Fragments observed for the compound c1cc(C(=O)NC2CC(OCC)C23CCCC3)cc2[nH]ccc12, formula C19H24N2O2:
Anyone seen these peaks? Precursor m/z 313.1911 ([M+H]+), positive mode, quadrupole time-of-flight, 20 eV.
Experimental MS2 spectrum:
S [above 30% of base peak]	144.045 [C9H6NO+]
M [5-30%]	79.055 [C6H7+] 107.086 [C8H11+] 313.192 [C19H25N2O2+]
W [below 5%]	153.128 [C10H17O+] 161.071 [C9H9N2O+]
Collision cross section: 180.9
